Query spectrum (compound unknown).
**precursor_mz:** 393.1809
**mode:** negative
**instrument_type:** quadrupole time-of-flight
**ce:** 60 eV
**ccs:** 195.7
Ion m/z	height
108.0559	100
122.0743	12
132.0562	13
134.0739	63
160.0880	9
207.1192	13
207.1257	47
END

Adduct [M+Cl]- -> M = 393.1809 - 34.9694 = 358.2115 Da
Even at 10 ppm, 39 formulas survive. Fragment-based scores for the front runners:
C18H26N6O2 -0.6 ppm, 100%
C15H27FN6O3 -3.8 ppm, 91%
C16H25F3N6 +6.2 ppm, 95%
Final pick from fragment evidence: C18H26N6O2, at -0.6 ppm, RDBE 9.
With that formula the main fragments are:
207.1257 C10H15N4O-, loss of C8H11ClN2O
160.0880 C9H10N3-, loss of C9H16ClN3O2
132.0562 C7H6N3-, loss of C11H20ClN3O2
108.0559 C5H6N3-, loss of C13H20ClN3O2
Give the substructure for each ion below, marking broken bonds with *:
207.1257 *NC1CCOCC1Nc1ccnc(C)n1
132.0562 *CC(*)Nc1ccnc(C)n1
108.0559 *Nc1ccnc(C)n1
Hence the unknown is Cc1nccc(NC2COCCC2NC(=O)Cc2c(C)nn(C)c2C)n1, corresponding to C18H26N6O2.
